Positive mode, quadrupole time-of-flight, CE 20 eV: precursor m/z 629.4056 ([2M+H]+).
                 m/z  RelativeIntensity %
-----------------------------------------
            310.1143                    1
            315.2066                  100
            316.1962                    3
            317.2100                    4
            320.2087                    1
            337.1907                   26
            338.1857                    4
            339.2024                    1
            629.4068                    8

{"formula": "C19H26N2O2", "fragments": "315.2066 C19H27N2O2+"}
